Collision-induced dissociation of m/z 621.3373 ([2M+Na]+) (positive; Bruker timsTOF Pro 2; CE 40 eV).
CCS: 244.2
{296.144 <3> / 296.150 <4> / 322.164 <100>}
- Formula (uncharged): C16H21N5O
- Fragment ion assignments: 322.164 C16H21N5NaO+
- Double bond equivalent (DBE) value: 9
- So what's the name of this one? 1-{1H,4H,5H,6H-cyclopenta[c]pyrazole-3-carbonyl}-3-(1-methyl-1H-pyrazol-5-yl)piperidine
- Suggested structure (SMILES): Cn1nccc1C1CCCN(C(=O)c2n[nH]c3c2CCC3)C1
